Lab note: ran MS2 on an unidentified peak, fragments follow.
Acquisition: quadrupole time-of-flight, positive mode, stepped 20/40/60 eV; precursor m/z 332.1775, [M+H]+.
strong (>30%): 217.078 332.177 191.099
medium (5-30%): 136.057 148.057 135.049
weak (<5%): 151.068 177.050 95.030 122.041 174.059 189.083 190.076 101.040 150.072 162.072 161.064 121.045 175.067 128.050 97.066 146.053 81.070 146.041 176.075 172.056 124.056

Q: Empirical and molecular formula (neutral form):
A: C18H22FN3O2
Q: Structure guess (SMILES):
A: c1(F)ccc(-n2nc(C)c(C(=O)NCC3CCCOC3)c2C)cc1
